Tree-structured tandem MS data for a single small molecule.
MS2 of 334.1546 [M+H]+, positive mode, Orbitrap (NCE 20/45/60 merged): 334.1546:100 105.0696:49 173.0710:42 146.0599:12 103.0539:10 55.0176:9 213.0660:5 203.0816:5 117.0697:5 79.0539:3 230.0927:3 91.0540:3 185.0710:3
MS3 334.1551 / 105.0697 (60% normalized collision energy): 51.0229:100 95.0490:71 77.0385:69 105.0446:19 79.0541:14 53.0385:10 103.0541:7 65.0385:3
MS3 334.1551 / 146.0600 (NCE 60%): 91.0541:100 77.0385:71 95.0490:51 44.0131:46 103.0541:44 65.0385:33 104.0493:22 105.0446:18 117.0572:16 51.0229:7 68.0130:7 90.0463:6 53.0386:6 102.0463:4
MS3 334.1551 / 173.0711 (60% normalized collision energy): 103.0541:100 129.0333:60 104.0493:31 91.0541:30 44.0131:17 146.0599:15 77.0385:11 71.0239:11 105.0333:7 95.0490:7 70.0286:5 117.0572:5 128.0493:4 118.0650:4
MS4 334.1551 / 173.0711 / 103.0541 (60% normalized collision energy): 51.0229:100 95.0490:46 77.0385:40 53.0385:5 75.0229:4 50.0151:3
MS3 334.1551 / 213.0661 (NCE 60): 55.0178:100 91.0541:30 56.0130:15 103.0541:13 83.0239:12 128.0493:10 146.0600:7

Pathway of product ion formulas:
C20H20N3O2+, minus C12H11N3O2 gives C8H9+
C20H20N3O2+, minus C11H12N2O gives C9H8NO+
C20H20N3O2+, minus C10H11NO gives C10H9N2O+, minus C2H2N2O gives C8H7+
C20H20N3O2+, minus C8H11N gives C12H9N2O2+
Q: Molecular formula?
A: C20H19N3O2
Q: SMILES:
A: c1cccc(-c2cc(=O)n(CC(=O)NC(C)c3ccccc3)cn2)c1
